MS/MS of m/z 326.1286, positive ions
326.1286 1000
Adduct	[M+H]+
Neutral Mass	325.1215
Formula	C21H15N3O
Precursor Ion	C21H16N3O+
Instrument	Orbitrap ID-X
Collision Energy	20% (normalized)
